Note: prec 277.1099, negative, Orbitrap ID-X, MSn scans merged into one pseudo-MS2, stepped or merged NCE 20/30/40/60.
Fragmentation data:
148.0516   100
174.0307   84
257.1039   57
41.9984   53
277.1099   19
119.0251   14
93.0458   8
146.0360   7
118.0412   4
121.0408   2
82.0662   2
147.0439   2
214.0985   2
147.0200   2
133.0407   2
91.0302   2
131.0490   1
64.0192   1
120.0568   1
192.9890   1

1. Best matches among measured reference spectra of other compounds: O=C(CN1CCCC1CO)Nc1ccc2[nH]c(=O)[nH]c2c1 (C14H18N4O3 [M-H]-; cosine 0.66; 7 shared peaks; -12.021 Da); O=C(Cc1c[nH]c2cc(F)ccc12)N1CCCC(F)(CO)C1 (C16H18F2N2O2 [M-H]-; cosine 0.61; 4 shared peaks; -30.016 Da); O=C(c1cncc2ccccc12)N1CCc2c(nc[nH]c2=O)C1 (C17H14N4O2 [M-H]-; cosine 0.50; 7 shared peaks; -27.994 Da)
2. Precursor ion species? [M-H]-
3. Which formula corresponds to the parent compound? C13H15FN4O2
4. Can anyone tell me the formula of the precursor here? C13H14FN4O2-
5. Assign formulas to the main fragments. 257.1039 C13H13N4O2-, 174.0307 C8H4N3O2-, 148.0516 C7H6N3O-
6. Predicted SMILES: O=C1NCc2cc(NC(=O)N3CCCC(F)C3)cnc21
